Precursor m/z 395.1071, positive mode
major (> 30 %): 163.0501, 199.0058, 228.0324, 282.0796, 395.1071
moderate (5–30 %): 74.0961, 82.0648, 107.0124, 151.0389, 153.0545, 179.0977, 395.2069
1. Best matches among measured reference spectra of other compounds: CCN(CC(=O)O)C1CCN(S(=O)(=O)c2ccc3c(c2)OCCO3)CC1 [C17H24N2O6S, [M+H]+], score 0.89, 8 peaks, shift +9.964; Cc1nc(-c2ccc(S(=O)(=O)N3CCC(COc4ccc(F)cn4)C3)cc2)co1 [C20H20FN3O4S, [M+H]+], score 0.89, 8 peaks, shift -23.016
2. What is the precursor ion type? [M+H]+
3. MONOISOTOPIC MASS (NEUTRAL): 394.0999
4. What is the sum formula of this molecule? C18H19FN2O5S
5. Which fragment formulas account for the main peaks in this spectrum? 282.0796 C13H16NO4S+, 228.0324 C9H10NO4S+, 199.0058 C8H7O4S+
6. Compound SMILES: c1cc(OCC2CCN(S(=O)(=O)c3ccc4c(c3)OCCO4)C2)ncc1F
7. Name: 2-{[1-(2,3-dihydro-1,4-benzodioxine-6-sulfonyl)pyrrolidin-3-yl]methoxy}-5-fluoropyridine
8. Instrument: Orbitrap ID-X
9. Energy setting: stepped or merged NCE 20/30/60
